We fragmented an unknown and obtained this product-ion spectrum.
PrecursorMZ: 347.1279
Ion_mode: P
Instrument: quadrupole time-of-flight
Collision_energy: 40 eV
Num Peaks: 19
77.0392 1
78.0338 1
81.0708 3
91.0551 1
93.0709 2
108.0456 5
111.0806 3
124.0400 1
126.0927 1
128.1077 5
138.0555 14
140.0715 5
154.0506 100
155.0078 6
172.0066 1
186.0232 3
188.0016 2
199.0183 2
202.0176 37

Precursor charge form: [M+H]+
From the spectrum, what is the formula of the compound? C14H22N2O6S
Candidate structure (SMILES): c1c(S(=O)(=O)NCC2(CCO)CCOC2)cn(C)c1C(=O)OC
Common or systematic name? methyl 4-({[3-(2-hydroxyethyl)oxolan-3-yl]methyl}sulfamoyl)-1-methyl-1H-pyrrole-2-carboxylate
